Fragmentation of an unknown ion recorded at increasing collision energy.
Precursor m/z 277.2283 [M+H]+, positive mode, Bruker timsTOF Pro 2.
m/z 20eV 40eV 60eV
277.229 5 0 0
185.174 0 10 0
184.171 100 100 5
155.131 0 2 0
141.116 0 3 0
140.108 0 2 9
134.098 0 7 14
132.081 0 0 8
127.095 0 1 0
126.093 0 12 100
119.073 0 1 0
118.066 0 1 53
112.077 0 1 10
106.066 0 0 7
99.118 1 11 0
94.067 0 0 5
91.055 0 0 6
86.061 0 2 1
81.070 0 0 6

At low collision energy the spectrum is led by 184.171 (C11H22NO+); at high energy, 126.093 (C7H12NO+) takes over.
{"fragments": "184.171 C11H22NO+, 134.098 C9H12N+, 126.093 C7H12NO+, 118.066 C8H8N+, 99.118 C7H15+", "formula": "C17H28N2O", "smiles": "C(C)C(C)(CCC)C(=O)NCC(C)Nc1ccccc1"}
